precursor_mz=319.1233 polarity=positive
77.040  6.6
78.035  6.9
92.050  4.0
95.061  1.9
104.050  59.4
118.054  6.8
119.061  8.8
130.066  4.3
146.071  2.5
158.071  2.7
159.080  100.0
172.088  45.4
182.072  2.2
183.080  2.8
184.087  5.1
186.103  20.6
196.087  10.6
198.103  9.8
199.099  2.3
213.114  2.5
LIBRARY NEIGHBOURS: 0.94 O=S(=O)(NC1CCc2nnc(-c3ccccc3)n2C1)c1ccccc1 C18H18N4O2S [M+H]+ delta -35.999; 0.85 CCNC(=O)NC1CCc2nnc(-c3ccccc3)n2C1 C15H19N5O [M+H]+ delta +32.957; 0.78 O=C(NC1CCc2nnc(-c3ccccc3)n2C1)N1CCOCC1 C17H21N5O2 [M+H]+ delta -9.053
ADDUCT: [M+H]+
NEUTRAL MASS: 318.1150
CANDIDATE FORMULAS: C13H12F2N8 (+2.3 ppm), C15H18N4O2S (+3.1 ppm), C10H19ClN8S (+5.8 ppm), C12H16F2N4O4 (+6.5 ppm), C10H16F2N8S (-8.3 ppm); 59 CHNOPSFCl formulas within 10 ppm
FORMULA: C15H18N4O2S
FRAGMENTS: 196.087 C12H10N3+, 186.103 C11H12N3+, 172.088 C10H10N3+
GROUPS: sulfonamide, benzene ring
SMILES: O=S(=O)(NC1CCc2nnc(-c3ccccc3)n2C1)C1CC1
INSTRUMENT: Bruker timsTOF Pro 2
COLLISION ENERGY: 60 eV
CCS: 171.2
